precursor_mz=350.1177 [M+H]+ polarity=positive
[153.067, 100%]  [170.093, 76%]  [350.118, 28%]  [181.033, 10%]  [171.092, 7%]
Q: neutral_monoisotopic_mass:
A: 349.1096
Q: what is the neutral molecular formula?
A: C16H19N3O4S
Q: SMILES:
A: COCCn1ccc(C(=O)NC2CCS(=O)(=O)c3ccccc32)n1
Q: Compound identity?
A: N-(1,1-dioxo-3,4-dihydro-2H-1lambda6-benzothiopyran-4-yl)-1-(2-methoxyethyl)-1H-pyrazole-3-carboxamide
Q: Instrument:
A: Bruker timsTOF Pro 2
Q: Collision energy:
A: 20 eV
Q: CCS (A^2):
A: 181.3
